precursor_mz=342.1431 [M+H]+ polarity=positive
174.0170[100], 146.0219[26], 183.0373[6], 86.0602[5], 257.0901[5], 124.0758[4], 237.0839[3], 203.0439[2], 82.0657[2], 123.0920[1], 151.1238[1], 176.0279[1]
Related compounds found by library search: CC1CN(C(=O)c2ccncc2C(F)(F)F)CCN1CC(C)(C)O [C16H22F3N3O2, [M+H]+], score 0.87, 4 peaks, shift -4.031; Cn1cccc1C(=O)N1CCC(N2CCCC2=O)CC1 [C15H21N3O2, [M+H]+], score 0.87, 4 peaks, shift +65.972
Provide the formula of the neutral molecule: C16H18F3N3O2
Composition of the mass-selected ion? C16H19F3N3O2+
MS2 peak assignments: 174.0170 C7H3F3NO+, 146.0219 C6H3F3N+, 86.0602 C4H8NO+
Inferred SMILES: O=C(c1cnccc1C(F)(F)F)N1CCC(N2CCCC2=O)CC1
MS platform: Bruker timsTOF Pro 2
CE: 40 eV
Collision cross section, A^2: 172.2
